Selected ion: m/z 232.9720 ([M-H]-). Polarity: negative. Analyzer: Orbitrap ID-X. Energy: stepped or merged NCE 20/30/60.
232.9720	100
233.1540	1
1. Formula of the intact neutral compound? C10H7BrN2
2. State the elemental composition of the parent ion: C10H6BrN2-
